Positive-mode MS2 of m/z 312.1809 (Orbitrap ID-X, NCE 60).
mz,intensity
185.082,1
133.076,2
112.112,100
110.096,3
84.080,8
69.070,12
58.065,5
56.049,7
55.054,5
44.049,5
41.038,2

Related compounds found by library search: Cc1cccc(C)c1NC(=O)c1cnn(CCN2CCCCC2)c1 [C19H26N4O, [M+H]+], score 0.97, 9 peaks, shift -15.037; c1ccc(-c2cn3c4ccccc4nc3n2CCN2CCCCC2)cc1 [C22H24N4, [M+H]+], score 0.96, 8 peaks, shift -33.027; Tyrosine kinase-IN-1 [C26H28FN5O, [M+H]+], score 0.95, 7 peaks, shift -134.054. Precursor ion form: [M+H]+. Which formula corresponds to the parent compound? C17H21N5O. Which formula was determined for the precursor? C17H22N5O+. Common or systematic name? 3-(5-METHYL-1,2,4-OXADIAZOL-3-YL)-1-[2-(PIPERIDIN-1-YL)ETHYL]-1H-INDAZOLE. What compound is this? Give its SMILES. C1CCCCN1CCn1nc(-c2noc(C)n2)c2ccccc21.
